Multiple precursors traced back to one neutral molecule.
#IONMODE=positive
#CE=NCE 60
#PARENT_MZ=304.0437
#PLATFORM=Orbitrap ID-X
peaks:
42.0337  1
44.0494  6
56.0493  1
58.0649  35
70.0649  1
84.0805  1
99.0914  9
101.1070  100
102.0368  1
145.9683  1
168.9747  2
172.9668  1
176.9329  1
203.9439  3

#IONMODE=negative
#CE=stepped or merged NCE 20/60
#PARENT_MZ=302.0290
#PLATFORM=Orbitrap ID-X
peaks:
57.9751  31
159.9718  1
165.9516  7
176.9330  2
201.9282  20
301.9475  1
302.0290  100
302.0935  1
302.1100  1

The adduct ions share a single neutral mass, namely 303.0364 from 304.0437 as [M+H]+, 303.0363 from 302.0290 as [M-H]-.
What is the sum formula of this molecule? C12H15Cl2N3S. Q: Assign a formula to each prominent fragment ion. from the [M-H]- precursor, 201.9282 C7H2Cl2NS-; 165.9516 C7HClNS-; 57.9751 CNS-. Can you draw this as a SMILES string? CN1CCN(C(=S)Nc2ccc(Cl)c(Cl)c2)CC1.
